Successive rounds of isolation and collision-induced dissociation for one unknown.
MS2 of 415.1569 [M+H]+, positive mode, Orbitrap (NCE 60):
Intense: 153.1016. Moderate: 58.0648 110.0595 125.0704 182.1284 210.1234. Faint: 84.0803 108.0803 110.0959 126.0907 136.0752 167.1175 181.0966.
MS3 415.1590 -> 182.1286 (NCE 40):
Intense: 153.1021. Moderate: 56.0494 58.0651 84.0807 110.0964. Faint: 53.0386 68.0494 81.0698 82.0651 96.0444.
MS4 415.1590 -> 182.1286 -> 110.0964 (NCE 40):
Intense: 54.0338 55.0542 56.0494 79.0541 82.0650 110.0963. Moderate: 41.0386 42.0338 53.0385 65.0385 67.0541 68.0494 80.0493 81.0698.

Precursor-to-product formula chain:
C18H22F3N4O4+ -(C9H6F3NO3)-> C9H16N3O+ -(C2H4N2O)-> C7H12N+
Question: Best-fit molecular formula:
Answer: C18H21F3N4O4
Question: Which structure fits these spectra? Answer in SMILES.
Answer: C1CC2(CCN1CC)NC(=O)N(CC(=O)Nc1ccc(OC(F)(F)F)cc1)C2=O
